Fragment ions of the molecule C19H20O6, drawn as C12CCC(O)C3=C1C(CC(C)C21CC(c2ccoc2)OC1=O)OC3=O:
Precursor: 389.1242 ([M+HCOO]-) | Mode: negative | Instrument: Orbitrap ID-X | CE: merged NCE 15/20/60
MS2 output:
| m/z | abundance |
| ---: | ---: |
| 44.998 | 100 |
| 325.107 | 33 |
| 343.118 | 30 |
